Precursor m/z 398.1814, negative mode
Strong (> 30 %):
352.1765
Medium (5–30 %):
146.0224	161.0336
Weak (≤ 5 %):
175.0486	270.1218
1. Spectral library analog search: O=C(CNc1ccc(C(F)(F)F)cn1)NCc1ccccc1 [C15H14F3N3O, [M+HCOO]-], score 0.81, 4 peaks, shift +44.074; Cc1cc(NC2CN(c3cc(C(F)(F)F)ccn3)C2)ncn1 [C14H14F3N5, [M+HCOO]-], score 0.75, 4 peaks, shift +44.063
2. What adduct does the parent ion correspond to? [M+HCOO]-
3. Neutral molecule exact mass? 353.1827
4. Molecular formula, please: C17H22F3N5
5. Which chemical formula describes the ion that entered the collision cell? C18H23F3N5O2-
6. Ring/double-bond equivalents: 8
7. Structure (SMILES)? CN1CCCC(CNc2ccnc(C(F)(F)F)c2)C1c1ccnn1C
8. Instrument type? Bruker timsTOF Pro 2
9. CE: 40 eV
10. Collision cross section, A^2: 188.6
